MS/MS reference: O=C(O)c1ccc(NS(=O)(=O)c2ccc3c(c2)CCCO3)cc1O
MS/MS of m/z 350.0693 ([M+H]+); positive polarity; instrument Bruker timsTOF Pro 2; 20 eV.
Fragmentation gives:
strong (>30%): 215.997
medium (5-30%): 136.040 152.035 168.030 332.059
weak (<5%): 134.024 197.028 350.069
CCS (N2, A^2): 258.6
